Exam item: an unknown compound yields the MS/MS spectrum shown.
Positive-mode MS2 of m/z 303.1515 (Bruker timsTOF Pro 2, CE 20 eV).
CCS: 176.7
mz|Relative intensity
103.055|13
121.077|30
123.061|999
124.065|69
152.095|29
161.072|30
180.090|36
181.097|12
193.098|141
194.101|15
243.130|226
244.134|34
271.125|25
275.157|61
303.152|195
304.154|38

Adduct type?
[M+H]+
Which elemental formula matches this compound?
C17H19FN2O2
SMILES:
COCC(=O)Nc1cccc(NCc2cc(F)ccc2C)c1
